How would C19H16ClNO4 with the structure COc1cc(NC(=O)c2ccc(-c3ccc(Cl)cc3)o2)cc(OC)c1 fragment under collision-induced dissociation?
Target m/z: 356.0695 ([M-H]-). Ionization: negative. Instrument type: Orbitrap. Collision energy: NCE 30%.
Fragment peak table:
Strong (> 30 %): 177.0110. Medium (5–30 %): 41.0029; 135.0005; 356.0688. Weak (≤ 5 %): 292.0890; 221.0004.
